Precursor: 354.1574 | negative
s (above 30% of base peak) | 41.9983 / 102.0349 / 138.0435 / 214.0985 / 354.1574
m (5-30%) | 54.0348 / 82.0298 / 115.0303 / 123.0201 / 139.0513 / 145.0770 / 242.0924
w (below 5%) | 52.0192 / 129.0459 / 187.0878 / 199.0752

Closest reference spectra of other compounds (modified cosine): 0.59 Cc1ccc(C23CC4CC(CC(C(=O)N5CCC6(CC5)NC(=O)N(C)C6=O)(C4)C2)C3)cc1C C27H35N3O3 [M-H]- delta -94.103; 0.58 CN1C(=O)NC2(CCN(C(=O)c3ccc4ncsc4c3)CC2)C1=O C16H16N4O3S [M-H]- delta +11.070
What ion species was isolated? [M-H]-
Candidate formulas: C18H21N5O3 (+0.7 ppm), C13H21F4N5O2 (+4.3 ppm), C17H26ClN3O3 (-4.5 ppm); 23 CHNOPSFCl formulas within 5 ppm
So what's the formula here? C18H21N5O3
What's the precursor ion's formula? C18H20N5O3-
Assigned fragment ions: 214.0985 C12H12N3O-; 139.0513 C6H7N2O2-; 138.0435 C6H6N2O2-; 102.0349 C7H4N-; 41.9983 CNO-
double_bond_equivalents: 11
Structural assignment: CN1C(=O)NC2(CCN(C(=O)c3cc(C#N)cc(N(C)C)c3)CC2)C1=O
Instrument: Orbitrap ID-X, MSn scans merged into one pseudo-MS2
Energy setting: stepped or merged NCE 20/40/45/60
